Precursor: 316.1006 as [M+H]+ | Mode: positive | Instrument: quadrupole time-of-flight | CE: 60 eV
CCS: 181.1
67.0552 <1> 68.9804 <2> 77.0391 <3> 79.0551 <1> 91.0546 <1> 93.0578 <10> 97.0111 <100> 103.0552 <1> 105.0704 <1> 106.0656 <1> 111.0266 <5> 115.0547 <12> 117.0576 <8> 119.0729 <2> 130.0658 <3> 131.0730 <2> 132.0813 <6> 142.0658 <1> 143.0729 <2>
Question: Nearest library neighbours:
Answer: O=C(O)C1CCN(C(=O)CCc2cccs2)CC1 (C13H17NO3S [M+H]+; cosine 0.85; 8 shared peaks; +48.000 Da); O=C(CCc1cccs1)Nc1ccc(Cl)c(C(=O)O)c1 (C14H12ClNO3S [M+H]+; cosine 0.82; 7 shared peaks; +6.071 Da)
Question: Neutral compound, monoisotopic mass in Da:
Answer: 315.0929
Question: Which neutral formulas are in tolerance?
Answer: C10H23ClN3O2PS (-1.2 ppm), C17H17NO3S (+1.3 ppm), C15H16F3NOS (+9.1 ppm); 49 CHNOPSFCl formulas within 10 ppm
Question: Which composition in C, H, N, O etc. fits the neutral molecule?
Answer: C17H17NO3S
Question: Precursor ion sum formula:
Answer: C17H18NO3S+
Question: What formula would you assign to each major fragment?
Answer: 132.0813 C9H10N+, 117.0576 C8H7N+, 115.0547 C9H7+, 97.0111 C5H5S+, 93.0578 C6H7N+
Question: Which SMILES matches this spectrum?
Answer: O=C(CCc1cccs1)Nc1ccc(C2CC2C(=O)O)cc1
